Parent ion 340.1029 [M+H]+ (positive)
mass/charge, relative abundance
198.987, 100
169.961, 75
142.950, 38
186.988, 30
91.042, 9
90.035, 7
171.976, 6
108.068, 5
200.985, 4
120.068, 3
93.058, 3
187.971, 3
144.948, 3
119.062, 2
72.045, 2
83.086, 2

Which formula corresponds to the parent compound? C15H22BrN3O. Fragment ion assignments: 198.987 C7H8BrN2+, 186.988 C6H8BrN2+, 169.961 C6H5BrN+, 91.042 C6H5N+, 90.035 C6H4N+. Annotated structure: Cc1nc(NCCC(=O)NC2CCCCC2)ccc1Br. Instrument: Bruker timsTOF Pro 2. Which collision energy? 60 eV. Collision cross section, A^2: 176.1.
